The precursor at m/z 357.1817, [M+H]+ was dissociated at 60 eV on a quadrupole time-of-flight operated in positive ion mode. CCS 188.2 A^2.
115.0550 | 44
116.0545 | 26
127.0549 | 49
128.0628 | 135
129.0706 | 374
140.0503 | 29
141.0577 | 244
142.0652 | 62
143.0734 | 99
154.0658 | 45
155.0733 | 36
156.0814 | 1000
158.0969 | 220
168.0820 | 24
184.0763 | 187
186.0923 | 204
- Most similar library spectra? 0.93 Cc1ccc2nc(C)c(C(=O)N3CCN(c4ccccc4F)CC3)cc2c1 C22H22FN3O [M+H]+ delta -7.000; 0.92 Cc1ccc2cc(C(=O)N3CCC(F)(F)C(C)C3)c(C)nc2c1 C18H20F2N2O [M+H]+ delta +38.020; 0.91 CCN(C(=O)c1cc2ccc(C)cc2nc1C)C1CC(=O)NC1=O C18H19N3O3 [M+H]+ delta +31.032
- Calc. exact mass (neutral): 356.1736
- State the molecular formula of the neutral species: C20H24N2O4
- SMILES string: Cc1ccc2nc(C)c(C(=O)N(CCC(=O)O)C3CCOCC3)cc2c1
